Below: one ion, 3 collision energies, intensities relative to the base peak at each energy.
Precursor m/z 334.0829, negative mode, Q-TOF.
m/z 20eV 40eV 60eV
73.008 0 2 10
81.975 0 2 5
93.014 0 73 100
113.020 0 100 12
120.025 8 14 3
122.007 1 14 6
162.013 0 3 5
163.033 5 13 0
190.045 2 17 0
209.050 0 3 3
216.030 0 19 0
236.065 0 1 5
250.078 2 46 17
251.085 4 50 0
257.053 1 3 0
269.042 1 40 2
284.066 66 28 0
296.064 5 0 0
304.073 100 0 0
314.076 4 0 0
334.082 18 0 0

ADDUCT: [M-H]-
FRAGMENTS: 304.073 C15H12F2N3S-; 284.066 C15H11FN3S-; 190.045 C9H8N3S-; 163.033 C8H7N2S-; 120.025 C7H3FN-; 113.020 C6H3F2-
FORMULA: C16H15F2N3OS
SMILES: Cc1nc(NC(CO)c2ccc(F)cc2F)c2c(C)csc2n1
